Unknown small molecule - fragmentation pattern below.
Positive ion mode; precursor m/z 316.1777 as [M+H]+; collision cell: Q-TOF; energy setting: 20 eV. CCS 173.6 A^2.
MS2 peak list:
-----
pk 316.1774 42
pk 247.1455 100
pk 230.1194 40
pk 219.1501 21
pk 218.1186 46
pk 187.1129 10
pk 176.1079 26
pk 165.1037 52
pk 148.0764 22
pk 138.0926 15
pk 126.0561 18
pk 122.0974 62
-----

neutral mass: 315.1695
precursor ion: C16H22N5O2+
fragments: 247.1455 C14H19N2O2+, 230.1194 C14H16NO2+, 219.1501 C13H19N2O+, 218.1186 C13H16NO2+, 176.1079 C11H14NO+, 165.1037 C9H13N2O+, 148.0764 C9H10NO+, 122.0974 C8H12N+
formula: C16H21N5O2
rdbe: 9
groups: amide; primary amine; furan
name: N-{1-aminospiro[2.5]octan-6-yl}-5-[(1H-1,2,3-triazol-1-yl)methyl]furan-2-carboxamide
smiles: NC1CC12CCC(NC(=O)c1ccc(Cn3ccnn3)o1)CC2
